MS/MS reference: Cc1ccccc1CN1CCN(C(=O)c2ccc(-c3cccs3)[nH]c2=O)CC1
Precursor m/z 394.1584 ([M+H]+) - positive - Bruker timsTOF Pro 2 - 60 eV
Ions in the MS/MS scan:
mass  Abund [%]
204.012  100
105.070  44
121.011  33
148.022  18
120.008  10
176.017  8
133.011  7
104.050  6
77.039  6
103.055  5
79.055  4
110.991  3
Collision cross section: 193.5
